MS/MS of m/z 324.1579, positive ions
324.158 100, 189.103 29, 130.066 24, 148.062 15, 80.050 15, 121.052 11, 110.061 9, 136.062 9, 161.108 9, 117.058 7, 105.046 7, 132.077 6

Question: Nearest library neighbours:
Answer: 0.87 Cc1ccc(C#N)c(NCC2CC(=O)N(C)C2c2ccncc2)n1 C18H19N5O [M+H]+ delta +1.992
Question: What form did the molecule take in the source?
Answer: [M+H]+
Question: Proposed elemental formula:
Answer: C16H17N7O
Question: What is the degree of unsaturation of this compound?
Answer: 12
Question: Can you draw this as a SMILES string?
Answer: CN1C(=O)CC(CNc2nccn3cnnc23)C1c1ccncc1
Question: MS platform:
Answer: Bruker timsTOF Pro 2
Question: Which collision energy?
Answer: stepped 20/40/60 eV
Question: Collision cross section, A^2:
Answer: 176.4
